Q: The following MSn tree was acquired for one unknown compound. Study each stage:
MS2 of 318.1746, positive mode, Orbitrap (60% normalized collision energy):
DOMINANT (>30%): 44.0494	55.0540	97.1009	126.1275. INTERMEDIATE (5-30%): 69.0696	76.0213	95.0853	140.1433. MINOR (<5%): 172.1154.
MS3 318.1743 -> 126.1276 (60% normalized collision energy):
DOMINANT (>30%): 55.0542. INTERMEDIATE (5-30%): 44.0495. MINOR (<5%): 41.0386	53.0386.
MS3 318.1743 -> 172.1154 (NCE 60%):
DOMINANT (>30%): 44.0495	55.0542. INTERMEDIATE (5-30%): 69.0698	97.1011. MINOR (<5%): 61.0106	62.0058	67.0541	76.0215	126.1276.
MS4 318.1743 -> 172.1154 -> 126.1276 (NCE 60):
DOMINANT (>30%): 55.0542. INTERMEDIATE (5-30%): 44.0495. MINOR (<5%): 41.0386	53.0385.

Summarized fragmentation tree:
C16H24N5S+ -(C8H8N4S)-> C8H16N+
C16H24N5S+ -(C7H6N4)-> C9H18NS+ -(CH2S)-> C8H16N+
Anyone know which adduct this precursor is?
[M+H]+
Elemental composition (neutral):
C16H23N5S
Connectivity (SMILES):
c1ccc(-n2nnnc2SCCNCC2CCCCC2)cc1
